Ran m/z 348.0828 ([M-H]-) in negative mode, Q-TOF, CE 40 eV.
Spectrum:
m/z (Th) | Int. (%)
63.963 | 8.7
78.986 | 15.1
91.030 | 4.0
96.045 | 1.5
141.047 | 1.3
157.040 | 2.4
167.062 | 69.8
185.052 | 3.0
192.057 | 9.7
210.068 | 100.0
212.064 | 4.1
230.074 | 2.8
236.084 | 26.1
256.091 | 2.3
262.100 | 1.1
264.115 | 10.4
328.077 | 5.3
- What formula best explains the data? C16H16FN3O3S
- Connectivity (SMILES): O=C(NC1CCS(=O)(=O)C1)c1cccnc1Nc1ccccc1F
